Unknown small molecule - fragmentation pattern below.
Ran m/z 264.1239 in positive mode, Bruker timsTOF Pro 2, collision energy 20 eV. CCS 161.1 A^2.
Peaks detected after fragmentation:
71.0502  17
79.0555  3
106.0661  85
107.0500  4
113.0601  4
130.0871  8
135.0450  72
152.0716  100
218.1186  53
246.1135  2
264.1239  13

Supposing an [M+H]+ ion, M works out to 264.1239 - 1.0073 = 263.1166 Da.
Filtering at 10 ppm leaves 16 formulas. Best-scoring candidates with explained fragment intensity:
C7H17N7O2S +0.7 ppm, 100%
C14H17NO4 +3.3 ppm, 100%
C7H14FN7O3 +9.2 ppm, 100%
Coverage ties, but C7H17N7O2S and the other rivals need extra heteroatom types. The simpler C14H17NO4 is right (+3.3 ppm; RDBE 7).
MS2 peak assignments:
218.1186 C13H16NO2+, loss of formic acid (or H2O + CO) (CH2O2)
152.0716 C8H10NO2+, loss of C6H8O2
135.0450 C8H7O2+, loss of C6H11NO2
106.0661 C7H8N+, loss of C7H10O4
71.0502 C4H7O+, loss of C10H11NO3
Which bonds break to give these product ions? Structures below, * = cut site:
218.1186 *C(NC(=O)CC1CCCO1)c1ccccc1
152.0716 *NC(C(=O)O)c1ccccc1
135.0450 *C(C(=O)O)c1ccccc1
106.0661 *NC(*)c1ccccc1
Result: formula C14H17NO4, SMILES O=C(CC1CCCO1)NC(C(=O)O)c1ccccc1
Closely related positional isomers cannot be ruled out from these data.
